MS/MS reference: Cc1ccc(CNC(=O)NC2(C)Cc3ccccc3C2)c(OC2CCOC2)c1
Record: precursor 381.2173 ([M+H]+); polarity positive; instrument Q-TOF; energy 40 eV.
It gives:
n;m/z (Th);RA
1;69.034;10
2;91.055;5
3;95.085;3
4;105.070;8
5;108.057;3
6;117.070;4
7;119.086;15
8;121.065;11
9;123.081;57
10;129.070;3
11;130.077;8
12;131.086;24
13;135.081;48
14;145.102;35
15;147.081;29
16;149.096;10
17;158.073;14
18;163.112;7
19;173.097;100
20;191.107;9
CCS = 189.0
